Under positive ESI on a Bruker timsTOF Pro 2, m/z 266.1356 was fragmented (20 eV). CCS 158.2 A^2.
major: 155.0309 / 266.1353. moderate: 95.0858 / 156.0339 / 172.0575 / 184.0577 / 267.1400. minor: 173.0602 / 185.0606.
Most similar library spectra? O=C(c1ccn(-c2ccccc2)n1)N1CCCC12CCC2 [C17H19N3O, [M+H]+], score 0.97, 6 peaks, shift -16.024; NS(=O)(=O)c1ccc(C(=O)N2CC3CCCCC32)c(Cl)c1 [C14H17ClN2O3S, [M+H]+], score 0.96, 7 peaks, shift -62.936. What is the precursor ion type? [M+H-H2O]+. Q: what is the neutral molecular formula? C15H19F2NO2. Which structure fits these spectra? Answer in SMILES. Cc1cc(C(=O)NCC2CCCC(O)C2)c(F)cc1F.
